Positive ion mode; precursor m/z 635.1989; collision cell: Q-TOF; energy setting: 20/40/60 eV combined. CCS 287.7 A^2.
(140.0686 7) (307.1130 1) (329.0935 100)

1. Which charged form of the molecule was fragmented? [2M+Na]+
2. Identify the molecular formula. C15H18N2O3S
3. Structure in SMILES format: O=C(NCc1cc2ccccc2s1)N1CC(O)CC1CO
